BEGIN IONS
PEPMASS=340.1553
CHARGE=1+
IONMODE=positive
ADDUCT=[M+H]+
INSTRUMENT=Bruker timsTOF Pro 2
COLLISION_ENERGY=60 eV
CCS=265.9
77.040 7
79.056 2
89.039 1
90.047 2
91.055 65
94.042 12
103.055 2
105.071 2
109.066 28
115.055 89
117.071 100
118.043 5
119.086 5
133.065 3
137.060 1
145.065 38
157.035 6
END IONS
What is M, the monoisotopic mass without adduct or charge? 339.1471. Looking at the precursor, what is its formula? C20H22NO4+. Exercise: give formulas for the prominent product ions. 145.065 C10H9O+, 119.086 C9H11+, 117.071 C9H9+, 115.055 C9H7+, 109.066 C7H9O+, 94.042 C6H6O+, 91.055 C7H7+, 77.040 C6H5+. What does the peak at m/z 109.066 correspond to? C7H9O+. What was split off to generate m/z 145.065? C10H13NO3. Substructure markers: 91.055 = benzyl/tropylium; 77.040 = phenyl. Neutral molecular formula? C20H21NO4. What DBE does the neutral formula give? 11. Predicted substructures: carboxylic acid; amide; methoxy; benzene ring. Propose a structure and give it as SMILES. COc1cccc(C(CC(=O)O)NC(=O)c2cccc3c2CCC3)c1.
